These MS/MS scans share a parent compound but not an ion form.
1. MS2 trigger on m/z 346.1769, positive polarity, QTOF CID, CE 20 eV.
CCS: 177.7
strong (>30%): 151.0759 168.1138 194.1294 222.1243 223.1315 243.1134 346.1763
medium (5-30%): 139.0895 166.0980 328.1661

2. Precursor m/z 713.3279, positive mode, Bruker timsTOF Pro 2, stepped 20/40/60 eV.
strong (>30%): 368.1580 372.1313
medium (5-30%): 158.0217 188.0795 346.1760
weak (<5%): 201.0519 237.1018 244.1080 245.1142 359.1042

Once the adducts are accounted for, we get 345.1696 from 346.1769 as [M+H]+; 345.1693 from 713.3279 as [2M+Na]+.
FORMULA: C18H23N3O4
FRAGMENTS: from the [2M+Na]+ precursor, 368.1580 C18H23N3NaO4+; 188.0795 C8H11N3NaO+
SMILES: COc1ccc(OC(C)C(=O)N2CCCC(c3nc(C)no3)C2)cc1
